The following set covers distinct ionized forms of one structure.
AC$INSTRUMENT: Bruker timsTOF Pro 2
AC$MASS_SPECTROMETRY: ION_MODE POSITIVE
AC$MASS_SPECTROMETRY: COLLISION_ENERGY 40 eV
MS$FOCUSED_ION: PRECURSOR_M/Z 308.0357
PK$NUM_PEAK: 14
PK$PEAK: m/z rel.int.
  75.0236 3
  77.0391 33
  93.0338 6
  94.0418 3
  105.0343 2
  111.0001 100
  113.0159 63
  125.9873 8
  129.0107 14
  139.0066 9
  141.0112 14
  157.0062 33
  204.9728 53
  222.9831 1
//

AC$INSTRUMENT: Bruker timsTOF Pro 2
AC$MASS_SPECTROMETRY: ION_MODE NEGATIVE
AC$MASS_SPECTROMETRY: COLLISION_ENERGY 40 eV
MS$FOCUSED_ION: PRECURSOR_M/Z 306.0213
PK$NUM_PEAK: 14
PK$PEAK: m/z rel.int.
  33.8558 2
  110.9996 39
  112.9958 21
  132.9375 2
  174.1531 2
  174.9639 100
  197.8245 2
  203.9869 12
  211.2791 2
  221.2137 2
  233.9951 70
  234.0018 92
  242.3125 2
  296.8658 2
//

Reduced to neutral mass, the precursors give 307.0284 from 308.0357 as [M+H]+, 307.0286 from 306.0213 as [M-H]-.
Q: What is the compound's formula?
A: C11H14ClNO5S
Q: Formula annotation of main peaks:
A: from the [M+H]+ precursor, 204.9728 C7H6ClO3S+, 129.0107 C6H6ClO+, 113.0159 C6H6Cl+, 111.0001 C6H4Cl+, 77.0391 C6H5+
Q: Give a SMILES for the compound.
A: COc1ccc(Cl)cc1S(=O)(=O)N(C)CCC(=O)O
